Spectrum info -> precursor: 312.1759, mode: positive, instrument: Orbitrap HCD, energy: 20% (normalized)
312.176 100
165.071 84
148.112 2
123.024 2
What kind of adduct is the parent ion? [M+H]+. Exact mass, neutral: 311.1685. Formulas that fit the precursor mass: C20H22FNO (+0.3 ppm), C13H30NO3PS (+0.7 ppm), C15H22F5N (+4.4 ppm); 12 CHNOPSFCl formulas within 5 ppm. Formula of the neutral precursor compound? C20H22FNO. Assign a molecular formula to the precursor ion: C20H23FNO+. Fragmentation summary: 165.071 C10H10FO+. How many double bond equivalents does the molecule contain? 10. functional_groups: ketone; tertiary amine; benzene ring; aryl fluoride. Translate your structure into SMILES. O=C(CCCN1CCc2ccccc2CC1)c1ccc(F)cc1.
